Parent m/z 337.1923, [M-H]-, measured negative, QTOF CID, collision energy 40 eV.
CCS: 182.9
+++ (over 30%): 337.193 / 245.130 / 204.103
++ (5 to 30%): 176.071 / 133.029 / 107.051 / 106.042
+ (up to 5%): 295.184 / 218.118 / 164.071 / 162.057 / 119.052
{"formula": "C21H26N2O2", "smiles": "CN(CC1CCN(Cc2ccccc2)C1)C(=O)Cc1cccc(O)c1"}
